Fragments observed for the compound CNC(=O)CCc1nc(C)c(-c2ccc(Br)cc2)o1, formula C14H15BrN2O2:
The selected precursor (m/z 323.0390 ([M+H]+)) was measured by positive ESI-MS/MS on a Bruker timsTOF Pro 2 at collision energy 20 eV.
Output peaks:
strong (>30%): 291.9974 [C13H11BrNO2+] 323.0395 [C14H16BrN2O2+]
medium (5-30%): 249.9872 [C11H9BrNO+] 305.0290 [C14H14BrN2O+]
weak (<5%): 180.9655
